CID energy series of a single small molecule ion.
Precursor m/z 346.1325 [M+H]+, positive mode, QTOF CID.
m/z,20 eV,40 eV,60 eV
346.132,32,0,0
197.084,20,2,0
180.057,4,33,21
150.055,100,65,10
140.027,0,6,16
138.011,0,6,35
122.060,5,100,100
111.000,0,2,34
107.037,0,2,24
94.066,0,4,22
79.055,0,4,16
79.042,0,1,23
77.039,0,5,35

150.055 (C8H8NO2+) rules the low-energy spectrum, and 122.060 (C7H8NO+) rules the high-energy one.
Fragment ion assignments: 197.084 C10H14ClN2+, 180.057 C10H11ClN+, 150.055 C8H8NO2+, 140.027 C7H7ClN+, 138.011 C7H5ClN+, 122.060 C7H8NO+, 111.000 C6H4Cl+, 94.066 C6H8N+. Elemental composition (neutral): C18H20ClN3O2. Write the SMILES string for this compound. c1ccc(CC(=O)NC2CCN(c3ccc(Cl)cc3)C2)nc1OC.
